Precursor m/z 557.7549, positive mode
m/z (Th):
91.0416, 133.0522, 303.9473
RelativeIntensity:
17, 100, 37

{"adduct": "[M+H]+", "formula": "C9H6I3NO3", "rdbe": "6", "smiles": "CC(=O)Nc1c(I)cc(I)c(C(=O)O)c1I", "name": "Acetrizoic acid", "instrument": "Orbitrap ID-X, MSn scans merged into one pseudo-MS2", "collision_energy": "stepped or merged NCE 20/30/40/60"}
